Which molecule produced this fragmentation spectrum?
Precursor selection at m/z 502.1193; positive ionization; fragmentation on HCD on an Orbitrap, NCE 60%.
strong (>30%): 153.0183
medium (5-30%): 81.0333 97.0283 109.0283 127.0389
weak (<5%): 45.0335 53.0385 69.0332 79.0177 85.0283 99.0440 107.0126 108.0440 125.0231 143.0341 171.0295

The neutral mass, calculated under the [M+NH4]+ assumption, is 502.1193 - 18.0338 = 484.0855 Da.
Even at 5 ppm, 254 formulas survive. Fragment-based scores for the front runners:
C20H11F3N8O4 -0.1 ppm, 100%
C23H23Cl2FO6 -0.2 ppm, 100%
C20H20O14 +0.3 ppm, 100%
Rather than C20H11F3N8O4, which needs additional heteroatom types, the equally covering C20H20O14 is selected (+0.3 ppm, RDBE 11).
Formulas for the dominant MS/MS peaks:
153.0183 C7H5O4+, loss of C13H19NO10
143.0341 C6H7O4+, loss of C14H17NO10
127.0389 C6H7O3+, loss of C14H17NO11
125.0231 C6H5O3+, loss of C14H19NO11
109.0283 C6H5O2+, loss of C14H19NO12
97.0283 C5H5O2+, loss of C15H19NO12
81.0333 C5H5O+, loss of C15H19NO13
Suggested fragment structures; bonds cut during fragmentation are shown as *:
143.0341 *CC1OC(*)C(O)C(O)C1O
From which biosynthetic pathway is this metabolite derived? Shikimates and Phenylpropanoids / Phenolic acids (C6-C1)
Which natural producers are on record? Phyllanthus emblica, Terminalia chebula, Vachellia tortilis and others
Spectrum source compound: O=C(OCC1OC(OC(=O)c2cc(O)c(O)c(O)c2)C(O)C(O)C1O)c1cc(O)c(O)c(O)c1, C20H20O14.
